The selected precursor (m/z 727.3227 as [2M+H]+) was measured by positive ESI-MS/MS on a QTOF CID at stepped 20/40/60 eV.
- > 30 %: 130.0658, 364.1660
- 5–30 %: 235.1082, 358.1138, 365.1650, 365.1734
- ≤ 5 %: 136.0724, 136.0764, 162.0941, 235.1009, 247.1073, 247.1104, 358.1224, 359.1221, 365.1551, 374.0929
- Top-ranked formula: C21H21N3O3
- Assigned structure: COc1ccccc1N1CC(C(=O)NCc2cc3ccccc3[nH]2)CC1=O
